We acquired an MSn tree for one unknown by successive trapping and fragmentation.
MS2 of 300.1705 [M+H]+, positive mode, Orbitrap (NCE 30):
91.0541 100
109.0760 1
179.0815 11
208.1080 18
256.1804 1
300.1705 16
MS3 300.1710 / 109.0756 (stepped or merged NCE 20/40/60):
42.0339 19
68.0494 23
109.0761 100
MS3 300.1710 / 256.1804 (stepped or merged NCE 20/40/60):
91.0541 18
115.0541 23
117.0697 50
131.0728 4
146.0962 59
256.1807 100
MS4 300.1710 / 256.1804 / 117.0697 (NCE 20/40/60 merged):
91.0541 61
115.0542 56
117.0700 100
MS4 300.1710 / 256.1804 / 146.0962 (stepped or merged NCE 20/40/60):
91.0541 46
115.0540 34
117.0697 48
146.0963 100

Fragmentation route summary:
C17H22N3O2+, minus CO2 gives C16H22N3+
Question: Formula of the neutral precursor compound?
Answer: C17H21N3O2
Question: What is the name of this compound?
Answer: 1-benzyl-3-methyl-6-piperidin-1-ylpyrimidine-2,4-dione
Question: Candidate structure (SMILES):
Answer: Cn1c(=O)cc(N2CCCCC2)n(Cc2ccccc2)c1=O
